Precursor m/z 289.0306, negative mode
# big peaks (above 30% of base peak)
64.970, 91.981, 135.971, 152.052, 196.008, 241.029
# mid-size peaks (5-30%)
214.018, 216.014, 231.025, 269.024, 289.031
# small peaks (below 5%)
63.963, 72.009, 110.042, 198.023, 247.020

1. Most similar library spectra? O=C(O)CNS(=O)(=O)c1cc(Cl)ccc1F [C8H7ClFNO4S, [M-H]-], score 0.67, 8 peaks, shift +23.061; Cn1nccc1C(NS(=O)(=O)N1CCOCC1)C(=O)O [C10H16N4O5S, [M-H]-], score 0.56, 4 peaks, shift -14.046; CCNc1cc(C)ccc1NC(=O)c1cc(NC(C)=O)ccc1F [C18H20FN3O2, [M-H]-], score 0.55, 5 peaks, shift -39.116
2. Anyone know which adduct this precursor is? [M-H]-
3. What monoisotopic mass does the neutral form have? 290.0373
4. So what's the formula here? C10H11FN2O5S
5. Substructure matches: carboxylic acid, amide, sulfonamide, benzene ring, aryl fluoride
6. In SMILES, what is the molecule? CC(=O)Nc1ccc(S(=O)(=O)NCC(=O)O)c(F)c1
7. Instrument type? Orbitrap ID-X
8. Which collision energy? NCE 20%
